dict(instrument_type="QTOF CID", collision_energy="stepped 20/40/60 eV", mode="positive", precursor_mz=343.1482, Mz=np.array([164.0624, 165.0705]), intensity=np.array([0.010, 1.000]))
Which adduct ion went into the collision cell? [M+H]+. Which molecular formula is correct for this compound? C19H22N2O2S. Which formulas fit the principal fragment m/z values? 165.0705 C13H9+. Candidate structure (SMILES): CCS(=O)(=O)N1CCN(C2c3ccccc3-c3ccccc32)CC1.
